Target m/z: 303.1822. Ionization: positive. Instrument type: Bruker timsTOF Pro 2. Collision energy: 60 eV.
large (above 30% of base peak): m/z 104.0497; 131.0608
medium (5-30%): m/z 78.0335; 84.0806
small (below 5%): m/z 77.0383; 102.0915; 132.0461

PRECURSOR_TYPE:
[M+H]+
Label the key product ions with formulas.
131.0608 C8H7N2+, 104.0497 C7H6N+, 84.0806 C5H10N+, 78.0335 C5H4N+
What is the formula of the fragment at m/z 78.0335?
C5H4N+
Formula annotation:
C16H22N4O2
Which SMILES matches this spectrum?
CN(C)CC1CN(C(=O)Cc2cnn3ccccc23)CCO1
